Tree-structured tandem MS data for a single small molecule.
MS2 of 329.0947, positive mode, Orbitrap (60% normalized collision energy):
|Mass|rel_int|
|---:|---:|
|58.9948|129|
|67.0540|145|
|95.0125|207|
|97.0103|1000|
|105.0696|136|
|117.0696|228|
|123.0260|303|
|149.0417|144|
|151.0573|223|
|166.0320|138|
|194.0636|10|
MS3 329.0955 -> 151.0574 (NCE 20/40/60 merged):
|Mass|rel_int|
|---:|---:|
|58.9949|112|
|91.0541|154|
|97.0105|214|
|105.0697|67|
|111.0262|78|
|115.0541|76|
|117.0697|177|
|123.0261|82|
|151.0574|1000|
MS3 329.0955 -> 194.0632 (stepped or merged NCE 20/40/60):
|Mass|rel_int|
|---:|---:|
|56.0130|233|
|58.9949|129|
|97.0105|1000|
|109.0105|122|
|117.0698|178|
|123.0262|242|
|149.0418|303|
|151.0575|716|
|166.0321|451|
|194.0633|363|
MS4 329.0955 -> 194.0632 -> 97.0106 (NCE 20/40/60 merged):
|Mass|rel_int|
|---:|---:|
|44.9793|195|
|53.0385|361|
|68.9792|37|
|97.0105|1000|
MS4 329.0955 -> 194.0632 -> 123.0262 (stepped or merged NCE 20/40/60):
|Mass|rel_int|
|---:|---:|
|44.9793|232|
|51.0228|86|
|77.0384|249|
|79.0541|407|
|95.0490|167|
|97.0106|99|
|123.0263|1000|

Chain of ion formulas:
C17H17N2O3S+ -(C8H6N2O3)-> C9H11S+
C17H17N2O3S+ -(C7H5NO2)-> C10H12NOS+ -(C5H7NO)-> C5H5S+
C17H17N2O3S+ -(C7H5NO2)-> C10H12NOS+ -(C3H5NO)-> C7H7S+
Question: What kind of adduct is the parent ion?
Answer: [M+H]+
Question: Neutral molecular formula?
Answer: C17H16N2O3S
Question: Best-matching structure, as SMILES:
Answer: O=C(c1cc(-c2ccco2)on1)N1CCC(c2cccs2)CC1
